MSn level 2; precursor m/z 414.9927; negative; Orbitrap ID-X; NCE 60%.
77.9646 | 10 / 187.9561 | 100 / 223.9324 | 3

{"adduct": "[M-H]-", "formula": "C16H14Cl2N2O5S", "class": "Benzoic acids and derivatives", "smiles": "NS(=O)(=O)c1cc(C(=O)OCCNC(=O)c2ccccc2)c(Cl)cc1Cl"}
